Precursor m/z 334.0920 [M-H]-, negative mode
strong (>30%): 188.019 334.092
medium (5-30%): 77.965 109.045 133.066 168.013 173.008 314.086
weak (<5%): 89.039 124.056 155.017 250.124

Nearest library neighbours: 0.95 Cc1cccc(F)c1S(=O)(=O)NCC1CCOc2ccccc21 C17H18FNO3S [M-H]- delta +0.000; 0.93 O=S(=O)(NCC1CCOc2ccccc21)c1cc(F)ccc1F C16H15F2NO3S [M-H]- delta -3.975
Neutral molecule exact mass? 335.0991
Best-fit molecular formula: C17H18FNO3S
Sum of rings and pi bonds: 9
Annotated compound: N-[(3,4-dihydro-2H-1-benzopyran-4-yl)methyl]-2-fluoro-4-methylbenzene-1-sulfonamide
Give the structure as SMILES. c1cc(S(=O)(=O)NCC2CCOc3ccccc32)c(F)cc1C
MS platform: Bruker timsTOF Pro 2
CE: 20/40/60 eV combined
Collision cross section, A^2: 179.0
